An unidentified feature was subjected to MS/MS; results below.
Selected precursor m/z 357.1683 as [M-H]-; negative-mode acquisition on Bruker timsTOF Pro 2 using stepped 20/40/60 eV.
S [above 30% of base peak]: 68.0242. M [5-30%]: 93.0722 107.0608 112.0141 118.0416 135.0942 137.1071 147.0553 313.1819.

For [M-H]- the neutral molecule weighs 357.1683 + 1.0073 = 358.1756.
Mass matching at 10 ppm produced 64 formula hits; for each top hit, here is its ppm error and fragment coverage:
C17H22N6O3 +0.7 ppm, 100%
C14H23FN6O4 -2.5 ppm, 100%
C11H23N10O2P +3.5 ppm, 100%
C15H27N4O4P -4.0 ppm, 100%
Parsimony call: C17H22N6O3 (+0.7 ppm, RDBE 10) beats C14H23FN6O4, which covers the fragments equally but needs more heteroatom kinds.
Fragment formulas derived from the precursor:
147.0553 C8H7N2O-, loss of C9H14N4O2
135.0942 C8H11N2-, loss of C9H10N4O3
118.0416 C6H4N3-, loss of C11H17N3O3
112.0141 C3H2N3O2-, loss of C14H19N3O
107.0608 C6H7N2-, loss of C11H14N4O3
93.0722 C7H9-, loss of C10H12N6O3
68.0242 C2H2N3-, loss of C15H19N3O3
Bond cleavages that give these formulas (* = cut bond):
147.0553 *C(=O)CCC1(CCC#C)N=N1
112.0141 *n1cc(C(=O)O)nn1
107.0608 *CC1(CCC#C)N=N1
68.0242 *c1cn(*)nn1
In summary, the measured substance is C#CCCC1(CCC(=O)NC2CCCCC2n2cc(C(=O)O)nn2)N=N1, of composition C17H22N6O3.
